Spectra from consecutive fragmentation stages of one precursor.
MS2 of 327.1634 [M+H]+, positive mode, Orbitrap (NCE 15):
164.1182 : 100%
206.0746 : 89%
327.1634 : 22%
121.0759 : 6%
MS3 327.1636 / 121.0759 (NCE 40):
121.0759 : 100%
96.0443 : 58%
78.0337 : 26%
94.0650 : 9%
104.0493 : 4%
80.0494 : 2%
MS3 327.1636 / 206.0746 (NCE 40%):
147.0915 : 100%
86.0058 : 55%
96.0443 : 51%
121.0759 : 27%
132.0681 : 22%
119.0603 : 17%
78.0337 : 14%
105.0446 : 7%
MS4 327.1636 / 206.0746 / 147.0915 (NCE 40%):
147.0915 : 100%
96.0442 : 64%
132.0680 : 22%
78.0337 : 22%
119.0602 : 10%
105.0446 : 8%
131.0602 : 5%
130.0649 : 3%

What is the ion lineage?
C18H23N4S+, minus C11H14N2S gives C7H9N2+
C18H23N4S+, minus C8H11N gives C10H12N3S+, minus CHNS gives C9H11N2+
1. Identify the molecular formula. C18H22N4S
2. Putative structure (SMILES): Cc1ccc(NC(=S)N2CCN(c3ccccn3)CC2)c(C)c1
